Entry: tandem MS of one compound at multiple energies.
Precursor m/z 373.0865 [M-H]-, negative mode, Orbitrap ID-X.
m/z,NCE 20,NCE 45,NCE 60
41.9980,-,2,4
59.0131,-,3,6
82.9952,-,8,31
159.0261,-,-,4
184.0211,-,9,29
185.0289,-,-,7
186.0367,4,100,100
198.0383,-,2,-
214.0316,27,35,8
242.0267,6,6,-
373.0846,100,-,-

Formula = C18H18N2O5S
Smiles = O=C(C1=C(O)C(=O)N(CCOCCO)C1c1ccccn1)c1cccs1
